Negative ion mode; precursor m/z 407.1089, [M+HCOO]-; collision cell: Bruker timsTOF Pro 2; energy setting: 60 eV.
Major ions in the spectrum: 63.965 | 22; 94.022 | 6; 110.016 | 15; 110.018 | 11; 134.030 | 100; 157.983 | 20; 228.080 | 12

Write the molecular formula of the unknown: C18H19FN2O3S
For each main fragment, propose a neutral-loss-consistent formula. 134.030 C4H8NO2S-; 94.022 C6H3F-
Candidate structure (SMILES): O=C(NCc1ccccc1)c1ccc(F)c(S(=O)(=O)N2CCCC2)c1
